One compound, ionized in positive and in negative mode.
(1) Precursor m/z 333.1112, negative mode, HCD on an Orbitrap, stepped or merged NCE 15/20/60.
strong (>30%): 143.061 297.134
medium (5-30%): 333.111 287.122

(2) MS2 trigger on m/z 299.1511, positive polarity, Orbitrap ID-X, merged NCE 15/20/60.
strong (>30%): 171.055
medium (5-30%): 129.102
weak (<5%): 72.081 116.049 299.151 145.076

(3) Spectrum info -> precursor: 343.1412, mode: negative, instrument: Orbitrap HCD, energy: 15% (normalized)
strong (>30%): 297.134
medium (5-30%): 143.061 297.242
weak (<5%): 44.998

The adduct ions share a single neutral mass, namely 298.1418 from 333.1112 as [M+Cl]-; 298.1438 from 299.1511 as [M+H]+; 298.1430 from 343.1412 as [M+HCOO]-.
formula: C16H18N4O2
fragments: from the [M+H]+ precursor, 171.055 C10H7N2O+, 129.102 C6H13N2O+, 72.081 C4H10N+
smiles: O=C(NCC(=O)N1CCCC1)Nc1ccc2cnccc2c1
